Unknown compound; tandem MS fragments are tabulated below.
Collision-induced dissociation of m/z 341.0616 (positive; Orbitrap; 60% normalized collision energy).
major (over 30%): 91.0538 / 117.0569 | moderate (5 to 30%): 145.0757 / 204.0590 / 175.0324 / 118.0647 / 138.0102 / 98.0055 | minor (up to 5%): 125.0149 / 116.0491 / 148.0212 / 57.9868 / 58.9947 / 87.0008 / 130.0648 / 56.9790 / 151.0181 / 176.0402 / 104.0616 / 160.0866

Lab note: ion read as [M+H]+, so M = 341.0616 - 1.0073 = 340.0543 Da.
58 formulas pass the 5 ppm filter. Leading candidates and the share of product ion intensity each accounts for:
C15H9FN6OS +0.2 ppm, 96%
C10H12F3N4O4P -1.5 ppm, 96%
C17H13ClN4S -1.8 ppm, 100%
C13H11F2N4O3P +1.9 ppm, 95%
C12H10F2N6O2S -3.2 ppm, 98%
best_formula=C17H13ClN4S ppm_error=-1.8 rdbe=13
Proposed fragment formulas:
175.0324 C9H7N2S+, loss of C8H7ClN2
125.0149 C7H6Cl+, loss of C10H8N4S; chlorobenzyl
118.0647 C8H8N+, loss of C9H6ClN3S
117.0569 C8H7N+, loss of C9H7ClN3S
91.0538 C7H7+, loss of C10H7ClN4S; benzyl/tropylium
Substructures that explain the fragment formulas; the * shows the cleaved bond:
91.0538 *Cc1ccccc1
Compound: Clc1ccc(C2=CSc3nnc(Cc4ccccc4)n3N2)cc1; Formula: C17H13ClN4S
